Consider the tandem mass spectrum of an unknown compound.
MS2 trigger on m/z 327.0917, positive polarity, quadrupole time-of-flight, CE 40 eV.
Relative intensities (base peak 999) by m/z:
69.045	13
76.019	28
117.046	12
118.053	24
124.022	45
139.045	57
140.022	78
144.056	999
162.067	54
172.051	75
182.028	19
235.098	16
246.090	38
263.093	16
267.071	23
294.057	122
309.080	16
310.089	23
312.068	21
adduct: [M+H]+
neutral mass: 326.0837
fragments: 294.057 C15H10N4OS+, 246.090 C15H10N4+, 172.051 C9H6N3O+, 144.056 C8H6N3+, 139.045 C7H9NS+, 124.022 C6H6NS+
formula: C16H14N4O2S
smiles: CS(=O)c1ccc(NC(=O)c2cc(-n3cccn3)ccn2)cc1
name: N-(4-methanesulfinylphenyl)-4-(1H-pyrazol-1-yl)pyridine-2-carboxamide
